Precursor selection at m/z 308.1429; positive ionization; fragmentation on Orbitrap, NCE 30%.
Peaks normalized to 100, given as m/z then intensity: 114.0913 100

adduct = [M+H]+
formula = C15H21N3O2S
fragments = 114.0913 C6H12NO+
class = Benzimidazoles
smiles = CCOc1ccc2nc(SCCN3CCOCC3)[nH]c2c1
name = Fabomotizole
